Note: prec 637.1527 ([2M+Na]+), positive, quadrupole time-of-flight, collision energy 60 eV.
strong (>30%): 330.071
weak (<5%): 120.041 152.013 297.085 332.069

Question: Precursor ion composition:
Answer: C28H34N6NaO2S4+
Question: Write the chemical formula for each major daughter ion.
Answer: 330.071 C14H17N3NaOS2+
Question: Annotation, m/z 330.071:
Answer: C14H17N3NaOS2+
Question: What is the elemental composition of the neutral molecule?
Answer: C14H17N3OS2
Question: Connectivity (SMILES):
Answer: Cc1nc(SC2CCN(C)C2=O)c2c(C)c(C)sc2n1
